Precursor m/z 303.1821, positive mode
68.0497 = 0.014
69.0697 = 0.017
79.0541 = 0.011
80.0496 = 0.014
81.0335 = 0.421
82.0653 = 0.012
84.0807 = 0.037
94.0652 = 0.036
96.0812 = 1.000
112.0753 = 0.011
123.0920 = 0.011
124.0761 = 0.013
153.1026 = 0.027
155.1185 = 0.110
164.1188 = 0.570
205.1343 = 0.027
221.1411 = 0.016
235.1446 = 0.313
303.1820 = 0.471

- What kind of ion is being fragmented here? [M+H]+
- Computed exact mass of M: 302.1743
- Molecular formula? C16H22N4O2
- What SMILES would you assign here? C(C1CCCN1CC(=O)N(C)Cc1ccco1)n1cccn1
- Which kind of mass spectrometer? Bruker timsTOF Pro 2
- Which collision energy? 20/40/60 eV combined
- Collision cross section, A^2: 169.4
